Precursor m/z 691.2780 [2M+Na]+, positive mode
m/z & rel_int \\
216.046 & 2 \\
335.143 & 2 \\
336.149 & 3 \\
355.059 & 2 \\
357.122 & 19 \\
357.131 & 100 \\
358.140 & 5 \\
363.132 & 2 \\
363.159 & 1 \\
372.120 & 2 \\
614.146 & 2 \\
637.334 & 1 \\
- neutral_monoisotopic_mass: 334.1430
- So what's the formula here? C19H18N4O2
- Annotated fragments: 357.131 C19H18N4NaO2+
- Instrument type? Bruker timsTOF Pro 2
- Energy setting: stepped 20/40/60 eV
- Collision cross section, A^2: 245.9
